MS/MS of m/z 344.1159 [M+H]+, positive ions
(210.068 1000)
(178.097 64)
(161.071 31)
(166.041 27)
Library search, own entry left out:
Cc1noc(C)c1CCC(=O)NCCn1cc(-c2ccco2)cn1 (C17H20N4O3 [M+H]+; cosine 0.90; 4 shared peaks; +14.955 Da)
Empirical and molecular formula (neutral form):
C18H18ClN3O2
SMILES:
O=C(CCc1cccc(Cl)c1)NCCn1cc(-c2ccoc2)cn1
Which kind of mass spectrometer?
Orbitrap ID-X
Collision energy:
30% (normalized)
